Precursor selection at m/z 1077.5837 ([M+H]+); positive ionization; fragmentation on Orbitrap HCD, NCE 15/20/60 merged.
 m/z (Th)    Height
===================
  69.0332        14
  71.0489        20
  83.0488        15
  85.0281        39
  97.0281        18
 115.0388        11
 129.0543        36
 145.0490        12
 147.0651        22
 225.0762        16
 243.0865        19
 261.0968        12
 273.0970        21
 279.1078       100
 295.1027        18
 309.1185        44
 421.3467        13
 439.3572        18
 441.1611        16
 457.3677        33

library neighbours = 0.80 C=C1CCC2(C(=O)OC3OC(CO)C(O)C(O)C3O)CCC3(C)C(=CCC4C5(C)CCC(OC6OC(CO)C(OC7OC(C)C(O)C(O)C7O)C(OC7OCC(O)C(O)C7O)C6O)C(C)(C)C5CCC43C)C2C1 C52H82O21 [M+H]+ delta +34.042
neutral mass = 1076.5767
formula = C53H88O22
fragments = 457.3677 C30H49O3+, 309.1185 C12H21O9+, 279.1078 C11H19O8+, 129.0543 C6H9O3+, 85.0281 C4H5O2+
class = Triterpenoids
smiles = CC1OC(OC2C(OC3COC(OC4CCC5(C)C(CCC6(C)C5CCC57OCC8(CCC(C)(CO)CC85)C(O)CC67C)C4(C)C)C(OC4OC(CO)C(O)C(O)C4O)C3O)OC(CO)C(O)C2O)C(O)C(O)C1O
name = ardisicrenoside A
